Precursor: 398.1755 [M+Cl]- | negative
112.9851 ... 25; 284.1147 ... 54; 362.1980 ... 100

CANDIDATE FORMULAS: C21H25N5O (+0.5 ppm), C17H30FNO6 (+1.1 ppm), C13H29N7O3S (+2.3 ppm), C18H26FN5O2 (-2.6 ppm); 16 CHNOPSFCl formulas within 5 ppm
FORMULA: C21H25N5O
SMILES: O=C(Nc1ccc2[nH]ncc2c1)C1CCn2c(cnc2C2CCCCC2)C1
INSTRUMENT: Orbitrap ID-X
COLLISION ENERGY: 20% (normalized)
